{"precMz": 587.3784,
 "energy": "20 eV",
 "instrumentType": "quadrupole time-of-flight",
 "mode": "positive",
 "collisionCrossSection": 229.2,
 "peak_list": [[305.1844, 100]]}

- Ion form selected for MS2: [2M+Na]+
- What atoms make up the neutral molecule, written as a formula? C15H26N2O3
- Best-matching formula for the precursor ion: C30H52N4NaO6+
- Annotate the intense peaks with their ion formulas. 305.1844 C15H26N2NaO3+
